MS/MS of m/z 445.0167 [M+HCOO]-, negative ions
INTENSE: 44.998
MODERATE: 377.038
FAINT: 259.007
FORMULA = C16H18BrClN2O3
PRECURSOR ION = C17H19BrClN2O5-
FRAGMENTS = 44.998 CHO2-
SMILES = CCOC(=O)c1nc(Br)n(C(C)C)c1C(O)c1ccc(Cl)cc1
INSTRUMENT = Orbitrap ID-X
COLLISION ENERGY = NCE 15%
